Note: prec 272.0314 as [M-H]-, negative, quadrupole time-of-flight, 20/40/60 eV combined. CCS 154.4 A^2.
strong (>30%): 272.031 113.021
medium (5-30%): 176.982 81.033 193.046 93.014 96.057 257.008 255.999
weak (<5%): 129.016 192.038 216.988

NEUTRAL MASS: 273.0384
PRECURSOR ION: C10H8F2N3O2S-
FRAGMENTS: 257.008 C9H5F2N3O2S-; 176.982 C6H3F2O2S-; 113.021 C6H3F2-; 96.057 C4H6N3-; 93.014 C6H2F-
NEUTRAL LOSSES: CH3 (a methyl radical) to 257.008
FORMULA: C10H9F2N3O2S
RDBE: 7
GROUPS: sulfonamide, benzene ring, pyrazole, aryl fluoride
SMILES: Cn1ccc(NS(=O)(=O)c2ccc(F)c(F)c2)n1
